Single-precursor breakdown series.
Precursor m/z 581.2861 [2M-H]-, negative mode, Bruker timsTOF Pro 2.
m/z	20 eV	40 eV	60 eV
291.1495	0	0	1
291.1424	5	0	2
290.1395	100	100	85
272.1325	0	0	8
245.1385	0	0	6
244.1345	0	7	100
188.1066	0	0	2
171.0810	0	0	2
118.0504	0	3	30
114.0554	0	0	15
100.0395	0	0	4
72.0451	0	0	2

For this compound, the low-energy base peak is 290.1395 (C16H20NO4-) and the high-energy base peak is 244.1345 (C15H18NO2-).
Determine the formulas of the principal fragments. 290.1395 C16H20NO4-, 244.1345 C15H18NO2-, 118.0504 C4H8NO3-, 114.0554 C5H8NO2-
Elemental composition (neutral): C16H21NO4
Compound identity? 2-hydroxy-2-methyl-3-[2-(1,2,3,4-tetrahydronaphthalen-2-yl)acetamido]propanoic acid
Connectivity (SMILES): CC(O)(CNC(=O)CC1CCc2ccccc2C1)C(=O)O
